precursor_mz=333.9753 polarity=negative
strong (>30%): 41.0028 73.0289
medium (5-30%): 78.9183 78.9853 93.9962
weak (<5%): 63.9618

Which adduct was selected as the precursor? [M-H]-. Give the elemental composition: C11H14BrNO4S. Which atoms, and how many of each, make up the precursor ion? C11H13BrNO4S-. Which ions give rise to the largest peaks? 93.9962 CH4NO2S-; 78.9853 CH3O2S-; 78.9183 Br-; 73.0289 C3H5O2-; 63.9618 O2S-; 41.0028 C2HO-. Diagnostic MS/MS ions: 78.9183 = bromide. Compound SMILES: COC(=O)CC(NS(C)(=O)=O)c1ccc(Br)cc1. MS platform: Orbitrap ID-X. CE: NCE 30%.
